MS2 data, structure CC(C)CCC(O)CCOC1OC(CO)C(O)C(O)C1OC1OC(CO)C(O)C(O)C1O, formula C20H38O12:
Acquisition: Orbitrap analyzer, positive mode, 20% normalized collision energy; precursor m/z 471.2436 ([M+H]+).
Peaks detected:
69.0697 12
85.0282 16
97.0283 3
111.1167 17
127.0389 9
129.1273 93
145.0496 33
147.1380 100
163.0604 12
